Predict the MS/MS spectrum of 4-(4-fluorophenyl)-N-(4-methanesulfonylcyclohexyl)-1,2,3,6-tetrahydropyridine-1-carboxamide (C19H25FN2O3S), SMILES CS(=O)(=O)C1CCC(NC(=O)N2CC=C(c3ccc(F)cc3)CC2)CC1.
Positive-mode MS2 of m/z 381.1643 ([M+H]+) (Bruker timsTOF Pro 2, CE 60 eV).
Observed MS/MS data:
#m/e, Rel. Int., Ion
81.070, 0.04, C6H9+
127.055, 0.11, C10H7+
133.045, 0.08, C9H6F+
145.045, 0.08, C10H6F+
146.053, 1.00, C10H7F+
159.061, 0.06, C11H8F+
161.077, 0.10, C11H10F+
175.056, 0.08, C11H8FO+
Ion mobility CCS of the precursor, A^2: 195.2
